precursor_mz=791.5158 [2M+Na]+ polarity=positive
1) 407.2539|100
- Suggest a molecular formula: C21H32N6O
- Assign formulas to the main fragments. 407.2539 C21H32N6NaO+
- MS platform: Bruker timsTOF Pro 2
- CE: 40 eV
- CCS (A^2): 271.3
